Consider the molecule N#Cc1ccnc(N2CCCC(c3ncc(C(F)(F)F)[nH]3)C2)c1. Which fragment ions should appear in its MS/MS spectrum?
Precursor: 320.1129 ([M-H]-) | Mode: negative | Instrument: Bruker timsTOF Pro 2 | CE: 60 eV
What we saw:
MINOR [<5%]: 103.0303 [C6H3N2-] / 129.0263 [C5H3F2N2-] / 132.0561 [C7H6N3-] / 141.0264 [C6H3F2N2-] / 142.0386 / 144.0561 [C8H6N3-] / 169.0589 [C8H7F2N2-] / 173.0202 / 175.0476 [C7H6F3N2-] / 188.0447 [C7H5F3N3-]. INTERMEDIATE [5-30%]: 91.0303 [C5H3N2-] / 117.0450 [C7H5N2-] / 118.0405 [C6H4N3-] / 129.0457 [C8H5N2-] / 149.0521 [C8H6FN2-] / 161.0337 [C6H4F3N2-] / 174.0416 [C7H5F3N2-] / 187.0488 [C8H6F3N2-]. DOMINANT [>30%]: 88.0010 / 148.0255 [C5H3F3N2-].
CCS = 172.4
